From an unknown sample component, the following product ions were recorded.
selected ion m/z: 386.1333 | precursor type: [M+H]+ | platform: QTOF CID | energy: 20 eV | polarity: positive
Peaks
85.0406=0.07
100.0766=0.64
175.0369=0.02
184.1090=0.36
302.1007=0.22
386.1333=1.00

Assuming [M+H]+, what neutral mass results? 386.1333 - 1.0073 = 385.1260 Da.
The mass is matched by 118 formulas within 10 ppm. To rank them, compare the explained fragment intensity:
C14H19F4N3O5 -0.2 ppm, 100%
C12H16FN9O5 +0.5 ppm, 100%
C13H20N7O5P -0.9 ppm, 100%
C14H20ClN7O4 -1.3 ppm, 100%
C17H18F3N3O4 +2.8 ppm, 100%
Product-ion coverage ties C17H18F3N3O4 with C14H19F4N3O5; formula assigned as C17H18F3N3O4 (+2.8 ppm, RDBE 9).
Main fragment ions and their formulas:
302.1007 C14H15F3NO3+, loss of C3H4N2O
100.0766 C5H10NO+, loss of C12H9F3N2O3
85.0406 C3H5N2O+, loss of C14H14F3NO3
The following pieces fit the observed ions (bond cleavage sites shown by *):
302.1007 *C1CC(OC)CN1C(=O)Cc1ccc(OC(F)(F)F)cc1
100.0766 *C1CC(OC)CN1*
85.0406 *c1nnc(C)o1
Assigned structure C(F)(F)(F)Oc1ccc(CC(=O)N2CC(OC)CC2c2nnc(C)o2)cc1; molecular formula C17H18F3N3O4.
